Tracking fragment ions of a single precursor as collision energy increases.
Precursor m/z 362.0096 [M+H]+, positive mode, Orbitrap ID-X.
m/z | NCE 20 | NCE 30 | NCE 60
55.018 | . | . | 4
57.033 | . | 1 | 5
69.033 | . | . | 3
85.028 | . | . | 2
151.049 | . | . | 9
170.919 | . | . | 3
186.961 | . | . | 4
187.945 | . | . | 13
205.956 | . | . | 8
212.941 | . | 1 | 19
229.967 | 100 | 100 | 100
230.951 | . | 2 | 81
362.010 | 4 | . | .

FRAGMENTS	229.967 C5H5BrN5O+; 212.941 C5H2BrN4O+
FORMULA	C10H12BrN5O5
CLASS	Purine nucleosides
SMILES	Nc1nc(=O)c2nc(Br)n(C3OC(CO)C(O)C3O)c2[nH]1
NAME	8-Bromoguanosine
